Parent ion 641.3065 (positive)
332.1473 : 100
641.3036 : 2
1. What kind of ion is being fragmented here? [2M+Na]+
2. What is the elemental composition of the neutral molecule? C17H19N5O
3. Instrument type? Bruker timsTOF Pro 2
4. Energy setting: 20 eV
5. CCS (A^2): 253.0
